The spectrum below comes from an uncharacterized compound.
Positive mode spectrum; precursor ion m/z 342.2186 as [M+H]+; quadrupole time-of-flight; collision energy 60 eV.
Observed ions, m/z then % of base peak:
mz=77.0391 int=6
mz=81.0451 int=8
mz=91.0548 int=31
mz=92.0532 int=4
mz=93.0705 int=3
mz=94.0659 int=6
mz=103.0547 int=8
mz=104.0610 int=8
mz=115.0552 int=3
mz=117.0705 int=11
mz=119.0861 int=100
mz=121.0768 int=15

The [M+H]+ assignment implies a neutral mass of 342.2186 - 1.0073 = 341.2113 Da.
Taking C20H27N3O2 from the 28 candidates at 10 ppm (+2.9 ppm error, RDBE 9).
Interpretation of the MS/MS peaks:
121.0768 C7H9N2+, loss of C13H19NO2
119.0861 C9H11+, loss of C11H17N3O2
117.0705 C9H9+, loss of C11H19N3O2
103.0547 C8H7+, loss of C12H21N3O2
91.0548 C7H7+, loss of C13H21N3O2; benzyl/tropylium
Assign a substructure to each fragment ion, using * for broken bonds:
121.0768 *C(*)c1ccnn1C(C)C
119.0861 *Cc1ccc(C)cc1C
117.0705 *Cc1ccc(C)cc1C
103.0547 *c1ccc(C)cc1C
The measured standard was (2S,3S)-N-[(2,4-dimethylphenyl)methyl]-2-[1-(propan-2-yl)-1H-pyrazol-5-yl]oxolane-3-carboxamide (C20H27N3O2), SMILES Cc1ccc(CNC(=O)C2CCOC2c2ccnn2C(C)C)c(C)c1.
